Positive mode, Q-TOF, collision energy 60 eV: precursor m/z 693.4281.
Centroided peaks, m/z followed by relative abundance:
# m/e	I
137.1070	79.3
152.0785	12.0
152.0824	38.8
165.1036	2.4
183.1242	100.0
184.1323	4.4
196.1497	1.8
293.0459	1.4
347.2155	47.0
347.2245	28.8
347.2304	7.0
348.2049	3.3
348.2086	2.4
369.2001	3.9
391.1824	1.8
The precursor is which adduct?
[2M+H]+
Theoretical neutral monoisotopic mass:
346.2117
Any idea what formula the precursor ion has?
C34H53N12O4+
Candidate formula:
C17H26N6O2
What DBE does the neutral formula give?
8
Anyone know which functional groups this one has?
amide; pyrazole
In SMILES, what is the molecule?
Cc1c(CC(=O)N(C)CC2OCCC2c2ncn[nH]2)c(C)nn1CC
